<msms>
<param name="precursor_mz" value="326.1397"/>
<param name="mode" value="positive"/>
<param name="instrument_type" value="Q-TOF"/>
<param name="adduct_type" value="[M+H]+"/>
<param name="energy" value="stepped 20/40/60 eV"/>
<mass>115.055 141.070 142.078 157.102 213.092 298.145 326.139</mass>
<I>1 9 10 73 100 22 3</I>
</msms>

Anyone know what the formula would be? C19H19NO4
What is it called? 2-oxo-1,2,3,4-tetrahydroquinolin-6-yl 2-(4-methylphenoxy)propanoate
Q: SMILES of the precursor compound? Cc1ccc(OC(C)C(=O)Oc2ccc3c(c2)CCC(=O)N3)cc1
